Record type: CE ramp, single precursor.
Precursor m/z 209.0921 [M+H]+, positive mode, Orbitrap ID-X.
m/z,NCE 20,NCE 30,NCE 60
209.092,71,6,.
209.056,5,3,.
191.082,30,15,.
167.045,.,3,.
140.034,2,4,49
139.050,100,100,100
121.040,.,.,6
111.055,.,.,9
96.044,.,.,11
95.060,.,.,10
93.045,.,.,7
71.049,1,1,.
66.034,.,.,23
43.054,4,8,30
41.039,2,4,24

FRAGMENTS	191.082 C10H11N2O2+; 139.050 C6H7N2O2+; 96.044 C5H6NO+; 66.034 C4H4N+; 43.054 C3H7+; 41.039 C3H5+
FORMULA	C10H12N2O3
NAME	2-isobutyramidoisonicotinic acid
SMILES	CC(C)C(=O)Nc1cc(C(=O)O)ccn1
